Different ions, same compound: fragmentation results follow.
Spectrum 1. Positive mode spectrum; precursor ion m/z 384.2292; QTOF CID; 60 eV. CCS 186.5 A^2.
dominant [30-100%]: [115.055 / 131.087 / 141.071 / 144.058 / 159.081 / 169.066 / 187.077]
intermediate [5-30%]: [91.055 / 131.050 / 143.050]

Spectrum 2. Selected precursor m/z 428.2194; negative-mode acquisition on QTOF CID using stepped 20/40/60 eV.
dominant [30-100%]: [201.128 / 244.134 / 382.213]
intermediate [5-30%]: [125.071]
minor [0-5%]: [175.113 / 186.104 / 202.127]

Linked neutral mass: 383.2219 from 384.2292 as [M+H]+; 383.2212 from 428.2194 as [M+HCOO]-
formula: C22H29N3O3
fragments: from the [M+H]+ precursor, 187.077 C12H11O2+; 169.066 C12H9O+; 159.081 C11H11O+; 144.058 C8H6N3+; 141.071 C11H9+
smiles: CC(C)c1ccc2c(c1)C1(CCO2)CC1C(=O)NCCc1nc(C(C)C)no1
